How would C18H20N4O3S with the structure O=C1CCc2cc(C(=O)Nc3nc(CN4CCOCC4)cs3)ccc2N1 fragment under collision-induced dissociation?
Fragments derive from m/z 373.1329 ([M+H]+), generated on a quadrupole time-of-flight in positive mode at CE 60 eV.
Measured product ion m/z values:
78.034  2, 91.054  11 C7H7+, 104.050  4 C7H6N+, 106.029  4, 117.058  5 C8H7N+, 118.066  25 C8H8N+, 146.061  23 C9H8NO+, 174.056  100 C10H8NO2+, 175.087  2
Collision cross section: 198.8
